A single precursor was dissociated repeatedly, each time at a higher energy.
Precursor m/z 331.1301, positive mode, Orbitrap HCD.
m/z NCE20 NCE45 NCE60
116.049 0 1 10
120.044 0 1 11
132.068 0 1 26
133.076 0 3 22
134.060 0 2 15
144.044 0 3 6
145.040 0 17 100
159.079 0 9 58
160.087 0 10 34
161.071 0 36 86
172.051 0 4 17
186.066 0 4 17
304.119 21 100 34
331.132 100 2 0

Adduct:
[M+H]+
Formula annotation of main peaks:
186.066 C10H8N3O+, 172.051 C9H6N3O+, 160.087 C9H10N3+, 159.079 C9H9N3+, 120.044 C7H6NO+
Top-ranked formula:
C18H14N6O
Structure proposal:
c1cc(C(=O)Nc2ccc(-n3ccnc3)cc2)ccc1-n1cnnc1
